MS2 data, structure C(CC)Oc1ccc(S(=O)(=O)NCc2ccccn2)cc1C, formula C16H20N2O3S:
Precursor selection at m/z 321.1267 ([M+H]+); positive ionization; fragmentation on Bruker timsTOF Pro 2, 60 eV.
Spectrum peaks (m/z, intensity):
+++ (over 30%): 77.039 [C6H5+] 79.054 [C6H7+]
++ (5 to 30%): 91.054 [C7H7+] 92.050 [C6H6N+] 93.070 [C7H9+] 95.049 107.050 [C7H7O+] 123.045
Collision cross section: 180.7
